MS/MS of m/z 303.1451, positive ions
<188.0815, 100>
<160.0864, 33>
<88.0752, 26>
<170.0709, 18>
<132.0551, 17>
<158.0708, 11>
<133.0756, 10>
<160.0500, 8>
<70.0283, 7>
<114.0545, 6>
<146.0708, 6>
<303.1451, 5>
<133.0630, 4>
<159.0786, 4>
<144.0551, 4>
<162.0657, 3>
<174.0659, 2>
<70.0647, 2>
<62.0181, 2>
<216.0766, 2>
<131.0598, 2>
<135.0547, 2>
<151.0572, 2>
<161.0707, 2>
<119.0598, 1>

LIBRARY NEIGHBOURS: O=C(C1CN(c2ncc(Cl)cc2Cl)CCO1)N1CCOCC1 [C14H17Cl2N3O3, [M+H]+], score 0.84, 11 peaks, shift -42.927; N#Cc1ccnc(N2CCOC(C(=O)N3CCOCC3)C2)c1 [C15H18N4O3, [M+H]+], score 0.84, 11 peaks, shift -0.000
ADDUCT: [M+H]+
FORMULA: C15H18N4O3
GROUPS: amide, nitrile, pyridine, morpholine
SMILES: N#Cc1ccncc1N1CCOC(C(=O)N2CCOCC2)C1
INSTRUMENT: Orbitrap ID-X
COLLISION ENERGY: NCE 45
